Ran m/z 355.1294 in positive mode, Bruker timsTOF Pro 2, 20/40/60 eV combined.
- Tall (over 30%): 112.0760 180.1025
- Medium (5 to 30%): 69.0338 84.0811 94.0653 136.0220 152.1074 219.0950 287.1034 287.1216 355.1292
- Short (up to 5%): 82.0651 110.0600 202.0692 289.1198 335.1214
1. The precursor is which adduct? [M+H]+
2. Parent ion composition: C17H21F2N2O2S+
3. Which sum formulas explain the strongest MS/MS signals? 287.1216 C16H19N2OS+; 180.1025 C10H14NO2+; 152.1074 C9H14NO+; 112.0760 C6H10NO+; 84.0811 C5H10N+
4. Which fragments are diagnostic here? 84.0811 = tetrahydropyridinium (piperidine type)
5. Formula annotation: C17H20F2N2O2S
6. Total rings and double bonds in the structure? 8
7. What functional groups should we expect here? amide, thioether, benzene ring, piperidine
8. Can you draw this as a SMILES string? C1CN(C(=O)C2CC2)CCC1C(=O)Nc1ccccc1SC(F)F
